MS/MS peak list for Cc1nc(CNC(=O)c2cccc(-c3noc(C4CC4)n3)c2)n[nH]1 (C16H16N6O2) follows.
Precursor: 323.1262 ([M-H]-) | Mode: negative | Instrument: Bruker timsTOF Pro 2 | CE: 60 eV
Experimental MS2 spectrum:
+ [≤ 5 %] | 142.0418 118.0437 116.0359 110.0376 102.0330 82.0411
++ [5–30 %] | 142.0383 82.0453
+++ [> 30 %] | 160.0538 117.0459 109.0409
